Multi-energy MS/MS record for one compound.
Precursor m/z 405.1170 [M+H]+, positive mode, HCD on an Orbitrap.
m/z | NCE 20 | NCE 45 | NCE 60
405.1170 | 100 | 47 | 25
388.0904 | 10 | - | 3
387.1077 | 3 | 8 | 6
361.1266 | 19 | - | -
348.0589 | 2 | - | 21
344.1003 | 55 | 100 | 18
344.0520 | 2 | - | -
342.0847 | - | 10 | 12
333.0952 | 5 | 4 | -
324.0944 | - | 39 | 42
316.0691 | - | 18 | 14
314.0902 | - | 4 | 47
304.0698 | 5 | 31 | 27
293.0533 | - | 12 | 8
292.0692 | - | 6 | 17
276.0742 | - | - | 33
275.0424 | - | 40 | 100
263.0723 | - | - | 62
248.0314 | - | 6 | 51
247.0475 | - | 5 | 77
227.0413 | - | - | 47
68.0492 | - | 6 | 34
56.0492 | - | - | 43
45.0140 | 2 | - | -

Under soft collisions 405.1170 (C19H16F3N4O3+) leads; under hard collisions 275.0424 (C14H6F3N2O+) leads.
Determine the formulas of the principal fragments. 361.1266 C18H16F3N4O+, 348.0589 C16H9F3N3O3+, 344.1003 C18H13F3N3O+, 342.0847 C18H11F3N3O+, 324.0944 C18H12F2N3O+, 316.0691 C16H9F3N3O+, 314.0902 C17H11F3N3+, 304.0698 C15H9F3N3O+. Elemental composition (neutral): C19H15F3N4O3. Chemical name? Tosufloxacin. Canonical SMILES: Fc1cc(F)ccc1-n1cc(C(=O)O)c(=O)c2cc(F)c(N3CCC(N)C3)nc21.
